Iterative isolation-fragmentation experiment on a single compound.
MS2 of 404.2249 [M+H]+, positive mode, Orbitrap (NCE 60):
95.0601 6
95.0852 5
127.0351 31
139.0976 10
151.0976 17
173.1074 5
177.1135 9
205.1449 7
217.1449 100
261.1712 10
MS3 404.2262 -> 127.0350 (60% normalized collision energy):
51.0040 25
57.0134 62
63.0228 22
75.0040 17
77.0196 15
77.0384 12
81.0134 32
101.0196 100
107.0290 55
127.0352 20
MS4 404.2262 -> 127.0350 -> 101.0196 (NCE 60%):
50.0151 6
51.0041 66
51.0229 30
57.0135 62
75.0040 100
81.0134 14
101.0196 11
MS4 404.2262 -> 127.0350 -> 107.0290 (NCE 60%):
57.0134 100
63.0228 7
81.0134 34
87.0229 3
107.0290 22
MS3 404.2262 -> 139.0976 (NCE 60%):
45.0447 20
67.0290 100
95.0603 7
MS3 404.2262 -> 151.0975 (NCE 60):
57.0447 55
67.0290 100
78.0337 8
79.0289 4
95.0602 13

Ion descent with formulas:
C21H28F2N5O+ -(C14H23N5O)-> C7H5F2+ -(C2H2)-> C5H3F2+
C21H28F2N5O+ -(C14H23N5O)-> C7H5F2+ -(FH)-> C7H4F+
C21H28F2N5O+ -(C15H17F2NO)-> C6H11N4+
C21H28F2N5O+ -(C14H17F2NO)-> C7H11N4+
formula	C21H27F2N5O
smiles	CCNc1cc(N2CCCC(CCC(=O)NCc3cc(F)cc(F)c3)C2)ncn1
